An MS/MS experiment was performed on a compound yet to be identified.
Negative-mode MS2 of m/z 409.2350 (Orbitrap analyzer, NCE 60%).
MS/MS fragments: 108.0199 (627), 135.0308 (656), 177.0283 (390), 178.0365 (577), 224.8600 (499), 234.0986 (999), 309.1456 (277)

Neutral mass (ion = [M-H]-): 409.2350 + 1.0073 = 410.2423 Da.
Within 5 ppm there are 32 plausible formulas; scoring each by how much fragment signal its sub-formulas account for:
C17H31ClN10 +0.3 ppm, 73%
C22H30N6O2 -1.8 ppm, 88%
C19H31FN6O3 -4.6 ppm, 81%
Final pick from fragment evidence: C22H30N6O2, at -1.8 ppm, RDBE 11.
With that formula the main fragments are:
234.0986 C10H12N5O2-, loss of C12H17N
178.0365 C6H4N5O2-, loss of C16H25N
177.0283 C6H3N5O2-, loss of C16H26N
135.0308 C5H3N4O-, loss of C17H26N2O
108.0199 C4H2N3O-, loss of C18H27N3O
Bond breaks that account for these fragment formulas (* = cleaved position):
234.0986 *N1CC(=O)Nc2c(N)nc(OCCCC)nc21
178.0365 *Oc1nc(N)c2c(n1)N(*)CC(=O)N2
177.0283 *Oc1nc(N)c2c(n1)N(*)CC(=O)N2
The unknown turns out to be Vesatolimod; its formula is C22H30N6O2 and its SMILES is CCCCOc1nc(N)c2c(n1)N(Cc1cccc(CN3CCCC3)c1)CC(=O)N2.
What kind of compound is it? Organoheterocyclic compounds > Pteridines and derivatives
